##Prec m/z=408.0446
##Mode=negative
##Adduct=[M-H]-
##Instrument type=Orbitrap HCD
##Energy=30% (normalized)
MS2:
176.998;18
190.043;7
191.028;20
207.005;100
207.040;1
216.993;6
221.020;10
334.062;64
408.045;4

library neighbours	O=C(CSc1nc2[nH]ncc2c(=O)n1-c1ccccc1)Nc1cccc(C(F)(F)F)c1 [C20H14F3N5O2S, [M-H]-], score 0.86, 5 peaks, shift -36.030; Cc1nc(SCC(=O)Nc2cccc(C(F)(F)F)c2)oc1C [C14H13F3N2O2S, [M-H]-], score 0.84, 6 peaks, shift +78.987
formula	C18H14F3N3OS2
groups	amide, thioether, benzene ring, thiophene, pyrimidine, trifluoromethyl
smiles	c1ccc(NC(=O)CSc2ncnc3sc4c(c23)CCC4)cc1C(F)(F)F
